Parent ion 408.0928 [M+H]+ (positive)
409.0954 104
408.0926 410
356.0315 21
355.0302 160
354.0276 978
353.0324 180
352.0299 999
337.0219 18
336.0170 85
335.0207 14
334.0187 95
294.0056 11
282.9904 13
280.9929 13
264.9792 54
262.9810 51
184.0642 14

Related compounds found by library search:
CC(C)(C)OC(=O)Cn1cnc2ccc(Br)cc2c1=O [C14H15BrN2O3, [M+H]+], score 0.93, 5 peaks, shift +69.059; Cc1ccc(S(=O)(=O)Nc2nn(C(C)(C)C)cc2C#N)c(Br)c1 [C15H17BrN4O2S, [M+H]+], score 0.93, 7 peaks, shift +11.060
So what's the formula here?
C18H22BrN3O3
Identify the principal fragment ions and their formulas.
352.0299 C14H15BrN3O3+, 334.0187 C14H13BrN3O2+, 262.9810 C11H8BrN2O+
Which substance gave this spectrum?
tert-butyl 3-{[1-(4-bromophenyl)-5-methyl-1H-pyrazol-3-yl]formamido}propanoate
In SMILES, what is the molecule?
Cc1cc(C(=O)NCCC(=O)OC(C)(C)C)nn1-c1ccc(Br)cc1
MS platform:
Bruker timsTOF Pro 2
Energy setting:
20 eV
CCS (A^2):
198.1
